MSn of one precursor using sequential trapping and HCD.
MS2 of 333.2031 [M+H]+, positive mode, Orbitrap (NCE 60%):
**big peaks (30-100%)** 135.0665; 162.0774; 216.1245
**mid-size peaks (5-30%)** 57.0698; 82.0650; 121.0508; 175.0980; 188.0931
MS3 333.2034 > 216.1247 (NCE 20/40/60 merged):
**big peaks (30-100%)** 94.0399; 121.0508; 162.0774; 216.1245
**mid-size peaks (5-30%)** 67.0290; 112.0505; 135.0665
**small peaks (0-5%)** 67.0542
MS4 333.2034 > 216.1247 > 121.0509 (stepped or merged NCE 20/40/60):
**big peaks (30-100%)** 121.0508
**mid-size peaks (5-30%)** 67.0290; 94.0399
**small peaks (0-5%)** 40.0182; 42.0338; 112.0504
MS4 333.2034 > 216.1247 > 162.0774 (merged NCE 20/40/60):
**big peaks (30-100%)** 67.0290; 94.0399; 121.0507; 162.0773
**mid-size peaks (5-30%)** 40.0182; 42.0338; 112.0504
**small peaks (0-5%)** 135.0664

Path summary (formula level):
C16H25N6O2+ -(C5H11NO2)-> C11H14N5+ -(C6H9N)-> C5H5N4+
C16H25N6O2+ -(C5H11NO2)-> C11H14N5+ -(C4H6)-> C7H8N5+
Neutral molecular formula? C16H24N6O2
Predicted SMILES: Cc1nnc2c(N3CCC(NC(=O)OC(C)(C)C)CC3)nccn12
Exam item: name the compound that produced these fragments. tert-butyl n-(1-{3-methyl-[1,2,4]triazolo[4,3-a]pyrazin-8-yl}piperidin-4-yl)carbamate
